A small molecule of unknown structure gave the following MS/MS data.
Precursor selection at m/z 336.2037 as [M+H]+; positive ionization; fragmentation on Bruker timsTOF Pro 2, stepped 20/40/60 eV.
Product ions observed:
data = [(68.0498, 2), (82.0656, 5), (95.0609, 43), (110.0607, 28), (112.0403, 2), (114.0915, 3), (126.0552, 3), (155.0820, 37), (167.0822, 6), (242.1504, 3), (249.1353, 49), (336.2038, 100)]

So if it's [M+H]+, the molecule itself is 336.2037 - 1.0073 = 335.1964 Da.
We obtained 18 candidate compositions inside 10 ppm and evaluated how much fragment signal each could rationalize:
C13H26FN5O4 -1.4 ppm, 100%
C16H25N5O3 +2.0 ppm, 100%
C11H26ClN9O +4.6 ppm, 100%
Candidate C16H25N5O3 preferred (+2.0 ppm, RDBE 7); candidates such as C13H26FN5O4 achieve the same coverage only with more heteroatom kinds.
Sub-formulas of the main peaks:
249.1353 C12H17N4O2+, loss of morpholine (C4H9NO)
167.0822 C8H11N2O2+, loss of C8H15N3O
155.0820 C7H11N2O2+, loss of C9H15N3O
110.0607 C6H8NO+, loss of C10H18N4O2
95.0609 C5H7N2+, loss of C11H19N3O3
Fragments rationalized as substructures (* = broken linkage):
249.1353 *CCN1CC(C(=O)NCc2c[nH]nc2C)CC1=O
167.0822 *CCN1CC(C(=O)NC*)CC1=O
110.0607 *CCN1CC(*)CC1=O
95.0609 *Cc1c[nH]nc1C
Here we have N-[(3-methyl-1H-pyrazol-4-yl)methyl]-1-[2-(morpholin-4-yl)ethyl]-5-oxopyrrolidine-3-carboxamide, C16H25N5O3, whose SMILES is Cc1n[nH]cc1CNC(=O)C1CC(=O)N(CCN2CCOCC2)C1.
